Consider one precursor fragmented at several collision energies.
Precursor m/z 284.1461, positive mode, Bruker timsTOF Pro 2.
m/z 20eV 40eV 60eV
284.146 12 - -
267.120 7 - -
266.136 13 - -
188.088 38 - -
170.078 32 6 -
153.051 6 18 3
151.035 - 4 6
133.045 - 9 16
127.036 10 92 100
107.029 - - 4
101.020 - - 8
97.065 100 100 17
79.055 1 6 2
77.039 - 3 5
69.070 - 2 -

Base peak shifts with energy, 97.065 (C6H9O+) first, then 127.036 (C7H5F2+) at the top of the ramp.
ADDUCT	[M+H]+
FORMULA	C15H19F2NO2
SMILES	CC1(C)CC1C(=O)NCC(O)Cc1ccc(F)cc1F
